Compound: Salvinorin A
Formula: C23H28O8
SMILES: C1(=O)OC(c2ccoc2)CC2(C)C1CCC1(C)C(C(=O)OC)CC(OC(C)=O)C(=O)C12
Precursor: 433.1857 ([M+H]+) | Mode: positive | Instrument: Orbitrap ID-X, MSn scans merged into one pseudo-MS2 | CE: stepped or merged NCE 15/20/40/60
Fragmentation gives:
over 30%: 287.0550 373.1641 | 5 to 30%: 81.0331 107.0848 121.0283 145.1004 153.0180 295.1334 297.1490 313.1433 341.1372 355.1539
